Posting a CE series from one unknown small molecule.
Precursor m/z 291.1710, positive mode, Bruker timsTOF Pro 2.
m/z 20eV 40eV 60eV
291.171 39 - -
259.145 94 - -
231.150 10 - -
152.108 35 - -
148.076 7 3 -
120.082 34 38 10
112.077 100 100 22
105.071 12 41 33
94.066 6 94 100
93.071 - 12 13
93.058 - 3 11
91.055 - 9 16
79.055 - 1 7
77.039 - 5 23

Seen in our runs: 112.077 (C6H10NO+) tops the low-energy scan, 94.066 (C6H8N+) tops the high-energy scan.
adduct: [M+H]+
fragments: 259.145 C15H19N2O2+, 231.150 C14H19N2O+, 152.108 C9H14NO+, 120.082 C8H10N+, 112.077 C6H10NO+, 105.071 C8H9+, 94.066 C6H8N+, 93.071 C7H9+
formula: C16H22N2O3
smiles: COCc1ccccc1CNC(=O)C1CC2OCCC2N1
name: rac-(3aR,5R,6aR)-N-{[2-(methoxymethyl)phenyl]methyl}-hexahydro-2H-furo[3,2-b]pyrrole-5-carboxamide
